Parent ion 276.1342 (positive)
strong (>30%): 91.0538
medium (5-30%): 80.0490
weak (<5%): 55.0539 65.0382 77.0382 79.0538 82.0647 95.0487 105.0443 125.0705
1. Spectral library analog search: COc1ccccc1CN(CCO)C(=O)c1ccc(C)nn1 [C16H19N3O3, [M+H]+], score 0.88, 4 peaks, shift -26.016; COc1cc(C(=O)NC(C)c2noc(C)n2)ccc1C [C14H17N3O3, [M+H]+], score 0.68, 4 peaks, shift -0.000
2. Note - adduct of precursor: [M+H]+
3. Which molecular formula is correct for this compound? C14H17N3O3
4. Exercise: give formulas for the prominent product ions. 95.0487 C6H7O+, 91.0538 C7H7+, 82.0647 C5H8N+, 80.0490 C5H6N+
5. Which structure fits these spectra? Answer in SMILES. NC(=O)C1CCC2CN1C(=O)N2OCc1ccccc1
6. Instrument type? Orbitrap ID-X
7. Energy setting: 60% (normalized)
